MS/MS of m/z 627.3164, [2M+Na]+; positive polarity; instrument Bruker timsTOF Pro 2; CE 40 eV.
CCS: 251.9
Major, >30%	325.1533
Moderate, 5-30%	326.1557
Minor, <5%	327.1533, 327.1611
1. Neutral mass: 302.1630
2. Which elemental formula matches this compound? C17H22N2O3
3. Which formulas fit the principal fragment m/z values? 325.1533 C17H22N2NaO3+
